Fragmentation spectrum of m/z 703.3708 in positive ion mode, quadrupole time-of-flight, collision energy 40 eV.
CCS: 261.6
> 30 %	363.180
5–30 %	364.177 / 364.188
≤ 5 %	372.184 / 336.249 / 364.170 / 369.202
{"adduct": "[2M+Na]+", "neutral_mass": "340.1899", "formula": "C19H24N4O2", "fragments": "363.180 C19H24N4NaO2+"}
